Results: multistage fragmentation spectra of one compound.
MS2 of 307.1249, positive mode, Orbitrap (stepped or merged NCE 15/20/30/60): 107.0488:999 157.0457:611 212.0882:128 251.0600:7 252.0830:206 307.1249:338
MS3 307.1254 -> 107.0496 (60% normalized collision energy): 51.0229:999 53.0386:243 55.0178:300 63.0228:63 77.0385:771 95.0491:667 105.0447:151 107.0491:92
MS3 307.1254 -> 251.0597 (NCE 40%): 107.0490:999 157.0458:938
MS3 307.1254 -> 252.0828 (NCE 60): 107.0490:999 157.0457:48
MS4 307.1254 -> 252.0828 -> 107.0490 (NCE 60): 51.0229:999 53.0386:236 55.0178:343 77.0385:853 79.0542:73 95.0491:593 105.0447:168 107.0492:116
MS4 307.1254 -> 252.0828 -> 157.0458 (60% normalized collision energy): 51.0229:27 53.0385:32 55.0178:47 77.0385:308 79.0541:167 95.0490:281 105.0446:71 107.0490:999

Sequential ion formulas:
C16H17F2N2O2+ -(C9H10F2N2O)-> C7H7O+
C16H17F2N2O2+ -(CH9FO)-> C15H8FN2O+
1. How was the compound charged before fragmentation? [M+H]+
2. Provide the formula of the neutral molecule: C16H16F2N2O2
3. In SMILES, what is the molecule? C1C(Oc2ccncc2)CN1Cc1ccc(OC(F)F)cc1
